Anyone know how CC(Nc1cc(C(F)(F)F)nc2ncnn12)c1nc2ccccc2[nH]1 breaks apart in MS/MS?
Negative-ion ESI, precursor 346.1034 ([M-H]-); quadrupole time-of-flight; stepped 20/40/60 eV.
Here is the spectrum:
pic 202.035 / 100, pic 132.031 / 14, pic 346.104 / 8
